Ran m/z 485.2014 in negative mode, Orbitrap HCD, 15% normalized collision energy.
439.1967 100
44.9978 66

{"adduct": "[M+HCOO]-", "formula": "C21H27F3N4O3", "fragments": "439.1967 C21H26F3N4O3-", "smiles": "COc1ccc(OC)c(-c2cc(C(=O)NCC3CCN(CC(F)(F)F)CC3)n(C)n2)c1"}
